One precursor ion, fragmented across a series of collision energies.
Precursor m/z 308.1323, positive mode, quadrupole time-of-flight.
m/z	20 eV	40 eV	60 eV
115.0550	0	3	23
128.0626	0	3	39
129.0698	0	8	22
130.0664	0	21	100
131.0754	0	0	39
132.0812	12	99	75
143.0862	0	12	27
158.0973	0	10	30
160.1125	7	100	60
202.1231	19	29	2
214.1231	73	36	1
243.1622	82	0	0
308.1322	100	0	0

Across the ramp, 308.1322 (C16H22NO3S+) is the base peak at the low end and 130.0664 (C9H8N+) at the high end.
1. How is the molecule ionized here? [M+H]+
2. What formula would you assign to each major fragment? 243.1622 C16H21NO+, 214.1231 C14H16NO+, 202.1231 C13H16NO+, 160.1125 C11H14N+, 158.0973 C11H12N+, 143.0862 C11H11+, 132.0812 C9H10N+, 130.0664 C9H8N+
3. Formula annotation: C16H21NO3S
4. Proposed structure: CCC1Cc2ccccc2CN1C(=O)CC1CS(=O)(=O)C1
